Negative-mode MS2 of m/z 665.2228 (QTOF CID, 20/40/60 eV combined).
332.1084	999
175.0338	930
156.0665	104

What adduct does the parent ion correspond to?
[2M-H]-
Suggest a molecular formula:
C16H19N3O3S
What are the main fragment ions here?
175.0338 C9H7N2S-; 156.0665 C7H10NO3-
Deduced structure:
O=C(NCC1(O)CCOCC1)Nc1ncc(-c2ccccc2)s1
